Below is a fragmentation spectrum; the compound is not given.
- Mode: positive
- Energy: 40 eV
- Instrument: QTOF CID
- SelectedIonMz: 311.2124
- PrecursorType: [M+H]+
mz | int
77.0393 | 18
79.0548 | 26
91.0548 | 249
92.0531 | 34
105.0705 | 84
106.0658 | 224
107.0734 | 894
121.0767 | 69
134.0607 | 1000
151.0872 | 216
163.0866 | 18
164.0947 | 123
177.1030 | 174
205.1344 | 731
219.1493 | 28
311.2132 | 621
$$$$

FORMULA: C20H26N2O
SMILES: Cc1ccc(CC(=O)NCC(Cc2ccccc2)C(C)C)cn1
NAME: N-(2-benzyl-3-methylbutyl)-2-(6-methylpyridin-3-yl)acetamide
